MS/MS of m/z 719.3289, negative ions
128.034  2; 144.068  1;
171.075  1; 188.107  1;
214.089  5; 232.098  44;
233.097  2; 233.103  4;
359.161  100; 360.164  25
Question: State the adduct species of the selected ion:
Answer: [2M-H]-
Question: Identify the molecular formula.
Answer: C19H24N2O5
Question: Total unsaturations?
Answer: 9
Question: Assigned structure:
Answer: O=C(O)CC1CN(C(=O)C2CC(=O)N(CCc3ccccc3)C2)CCO1
Question: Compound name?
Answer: 2-{4-[5-oxo-1-(2-phenylethyl)pyrrolidine-3-carbonyl]morpholin-2-yl}acetic acid
Question: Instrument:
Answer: Bruker timsTOF Pro 2
Question: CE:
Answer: 20/40/60 eV combined
Question: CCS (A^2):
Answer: 260.4
